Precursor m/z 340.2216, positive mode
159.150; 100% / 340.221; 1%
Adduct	[M+H]+
Formula	C15H28F3N3O2
Groups	alcohol, tertiary amine, urea, piperazine, trifluoromethyl
Smiles	CCC(C)C(NC(=O)N1CCN(CC(C)O)CC1C)C(F)(F)F
Instrument	Bruker timsTOF Pro 2
Collision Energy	20 eV
Ccs	180.3
